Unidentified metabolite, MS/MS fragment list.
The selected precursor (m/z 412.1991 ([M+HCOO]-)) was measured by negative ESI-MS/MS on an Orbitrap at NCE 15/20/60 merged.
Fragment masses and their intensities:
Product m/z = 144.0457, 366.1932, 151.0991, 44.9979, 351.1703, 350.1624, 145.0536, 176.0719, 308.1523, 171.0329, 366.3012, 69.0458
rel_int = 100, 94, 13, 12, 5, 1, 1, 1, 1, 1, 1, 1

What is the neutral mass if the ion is [M+HCOO]-? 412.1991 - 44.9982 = 367.2009 Da.
formula_candidates=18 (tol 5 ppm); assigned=C20H25N5O2; error=+0.2 ppm; rdbe=11
Annotated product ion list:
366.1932 C20H24N5O2-, loss of formic acid from the adduct (CH2O2)
151.0991 C7H11N4-, loss of C14H15NO4
144.0457 C9H6NO-, loss of C12H20N4O3
Structural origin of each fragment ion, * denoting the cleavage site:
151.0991 *N1CCC(c2nncn2*)CC1
144.0457 *c1c[nH]c2ccc(OC)cc12
The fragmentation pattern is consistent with c12ccc(OC)cc1c(CC(=O)N1CCC(c3nncn3CC)CC1)c[nH]2, formula C20H25N5O2.
